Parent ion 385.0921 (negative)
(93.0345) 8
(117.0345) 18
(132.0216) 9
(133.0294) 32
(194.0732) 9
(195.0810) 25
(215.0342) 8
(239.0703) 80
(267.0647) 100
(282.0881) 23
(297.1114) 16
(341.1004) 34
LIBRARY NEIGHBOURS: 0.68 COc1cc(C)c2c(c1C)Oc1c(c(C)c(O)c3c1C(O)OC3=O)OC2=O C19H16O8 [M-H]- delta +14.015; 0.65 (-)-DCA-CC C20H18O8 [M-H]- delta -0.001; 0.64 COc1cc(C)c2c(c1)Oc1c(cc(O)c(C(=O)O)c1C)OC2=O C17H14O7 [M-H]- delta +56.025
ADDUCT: [M-H]-
CANDIDATE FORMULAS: C20H18O8 (-2.0 ppm), C16H23ClN4OS2 (-2.1 ppm), C15H22Cl2F6 (-2.3 ppm), C12H20ClFN4O7 (-2.8 ppm), C15H21F3O6S (-4.4 ppm); 89 CHNOPSFCl formulas within 5 ppm
FORMULA: C20H18O8
NEUTRAL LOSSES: CO2 (carbon dioxide) to 341.1004
CLASS: Benzene and substituted derivatives / Biphenyls and derivatives
GROUPS: carboxylic acid, lactone, phenol, methoxy, benzene ring
SMILES: COc1cc(C2=CC(=O)OC2CC(=O)O)c(OC)c(O)c1-c1ccc(O)cc1
INSTRUMENT: Orbitrap ID-X, MSn scans merged into one pseudo-MS2
COLLISION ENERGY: stepped or merged NCE 20/30/40/60
